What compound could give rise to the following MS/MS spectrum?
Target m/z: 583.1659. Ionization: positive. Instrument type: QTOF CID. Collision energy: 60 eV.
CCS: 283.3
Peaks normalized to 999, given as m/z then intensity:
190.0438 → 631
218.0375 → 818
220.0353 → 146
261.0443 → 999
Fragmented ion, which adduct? [2M+H]+. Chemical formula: C12H13N5O2S. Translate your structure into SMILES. CNC(=O)NC(=O)CSc1nncn1-c1ccccc1.
